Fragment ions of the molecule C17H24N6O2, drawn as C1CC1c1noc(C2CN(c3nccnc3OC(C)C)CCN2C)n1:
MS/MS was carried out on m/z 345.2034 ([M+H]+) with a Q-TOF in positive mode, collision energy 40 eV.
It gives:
82.0658|448 [C5H8N+] 83.0631|87 112.0511|107 [C4H6N3O+] 136.0511|83 [C6H6N3O+] 162.0666|249 [C8H8N3O+] 178.0855|300
193.1089|999 [C9H13N4O+] 235.1561|103 [C12H19N4O+]
